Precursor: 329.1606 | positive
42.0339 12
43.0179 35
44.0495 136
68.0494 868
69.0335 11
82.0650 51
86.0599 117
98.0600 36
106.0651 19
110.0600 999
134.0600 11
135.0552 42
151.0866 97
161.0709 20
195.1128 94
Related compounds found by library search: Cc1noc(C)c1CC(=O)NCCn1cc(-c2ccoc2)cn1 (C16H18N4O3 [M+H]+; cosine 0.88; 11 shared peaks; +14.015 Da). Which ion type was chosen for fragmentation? [M+H]+. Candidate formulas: C17H20N4O3 (-0.7 ppm), C9H24N6O5S (+1.3 ppm), C12H23F3N4OS (-3.5 ppm), C14H21FN4O4 (-4.1 ppm); 23 CHNOPSFCl formulas within 5 ppm. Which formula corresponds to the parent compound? C17H20N4O3. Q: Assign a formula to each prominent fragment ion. 151.0866 C8H11N2O+, 110.0600 C6H8NO+, 86.0599 C4H8NO+, 68.0494 C4H6N+, 44.0495 C2H6N+. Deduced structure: Cc1noc(C)c1CCC(=O)NCCn1cc(-c2ccco2)cn1. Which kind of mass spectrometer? Orbitrap ID-X. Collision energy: 60% (normalized).
